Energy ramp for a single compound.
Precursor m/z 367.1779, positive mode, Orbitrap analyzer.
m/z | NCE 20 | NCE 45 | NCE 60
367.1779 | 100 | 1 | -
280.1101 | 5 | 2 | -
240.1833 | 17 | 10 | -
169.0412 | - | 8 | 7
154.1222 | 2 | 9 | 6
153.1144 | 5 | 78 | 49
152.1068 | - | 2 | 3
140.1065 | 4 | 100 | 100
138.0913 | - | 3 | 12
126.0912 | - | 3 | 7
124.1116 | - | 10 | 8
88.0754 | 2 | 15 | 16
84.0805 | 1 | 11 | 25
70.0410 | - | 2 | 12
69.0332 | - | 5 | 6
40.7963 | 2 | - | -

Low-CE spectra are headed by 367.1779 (C19H28ClN2O3+); high-CE spectra are headed by 140.1065 (C8H14NO+).
Adduct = [M+H]+
Fragments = 240.1833 C13H24N2O2+; 153.1144 C9H15NO+; 140.1065 C8H14NO+; 138.0913 C8H12NO+; 88.0754 C4H10NO+; 84.0805 C5H10N+; 70.0410 C4H6O+
Formula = C19H27ClN2O3
Smiles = CC(C)(Oc1ccc(Cl)cc1)C(=O)NCC1(N2CCOCC2)CCC1
